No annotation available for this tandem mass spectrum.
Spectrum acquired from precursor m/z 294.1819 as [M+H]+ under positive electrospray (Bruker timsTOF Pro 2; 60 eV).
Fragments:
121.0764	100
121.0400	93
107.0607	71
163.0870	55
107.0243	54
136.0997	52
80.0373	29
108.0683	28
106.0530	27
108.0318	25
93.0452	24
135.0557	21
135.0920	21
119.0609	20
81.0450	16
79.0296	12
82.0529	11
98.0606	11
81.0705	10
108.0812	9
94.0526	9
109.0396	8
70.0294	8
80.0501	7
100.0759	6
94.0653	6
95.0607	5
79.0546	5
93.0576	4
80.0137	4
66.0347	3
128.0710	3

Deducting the [M+H]+ adduct from the precursor gives 294.1819 - 1.0073 = 293.1746 Da.
Exam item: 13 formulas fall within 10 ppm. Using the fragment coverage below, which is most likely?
C15H23N3O3 +2.3 ppm, 100%
C13H20FN7 -6.1 ppm, 62%
C8H20FN9O2 +7.6 ppm, 43%
Result: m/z 128.0710 explained (C6H10NO2+, C15H23N3O3); not explained (C13H20FN7).
Assigned: C15H23N3O3; ppm error +2.3; rings + double bonds 6.
Formulas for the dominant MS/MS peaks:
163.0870 C9H11N2O+, loss of C6H13NO2
136.0997 C8H12N2+, loss of C7H12NO3
121.0764 C7H9N2+, loss of C8H15NO3
121.0400 C6H5N2O+, loss of C9H19NO2
107.0607 C6H7N2+, loss of C9H17NO3
107.0243 C5H3N2O+, loss of C10H21NO2
80.0373 C4H4N2+, loss of C11H20NO3
Fragment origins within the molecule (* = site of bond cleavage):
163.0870 *C(=O)c1cnc2n1CCCCC2
136.0997 *c1cnc2n1CCCCC2
The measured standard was 4-{5H,6H,7H,8H,9H-imidazo[1,2-a]azepine-3-carbonyl}-3-(methoxymethyl)morpholine (C15H23N3O3), SMILES COCC1COCCN1C(=O)c1cnc2n1CCCCC2.
